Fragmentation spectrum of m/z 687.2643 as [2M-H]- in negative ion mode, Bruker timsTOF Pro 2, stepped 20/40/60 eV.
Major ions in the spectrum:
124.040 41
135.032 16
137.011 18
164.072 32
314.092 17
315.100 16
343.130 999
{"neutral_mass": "344.1372", "formula": "C18H20N2O5", "smiles": "C(=O)(NC1CCOc2ccc(OCC)cc21)c1c[nH]c(=O)cc1OC"}
